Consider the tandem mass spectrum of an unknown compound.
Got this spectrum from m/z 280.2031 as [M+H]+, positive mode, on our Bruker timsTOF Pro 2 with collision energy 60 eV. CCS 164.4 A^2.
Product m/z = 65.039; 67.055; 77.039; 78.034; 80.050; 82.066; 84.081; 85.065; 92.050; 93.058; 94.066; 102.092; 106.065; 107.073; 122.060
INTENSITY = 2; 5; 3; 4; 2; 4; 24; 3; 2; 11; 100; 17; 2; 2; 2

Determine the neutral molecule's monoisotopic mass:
279.1947
What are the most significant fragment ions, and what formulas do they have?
102.092 C5H12NO+; 94.066 C6H8N+; 93.058 C6H7N+; 84.081 C5H10N+; 67.055 C5H7+
Looking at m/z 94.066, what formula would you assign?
C6H8N+
What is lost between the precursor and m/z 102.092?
C10H14N2O
Formula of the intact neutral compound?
C15H25N3O2
Compute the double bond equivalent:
5
Canonical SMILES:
C(CC(C)NC(=O)N1CCCC1CO)c1cccn1C
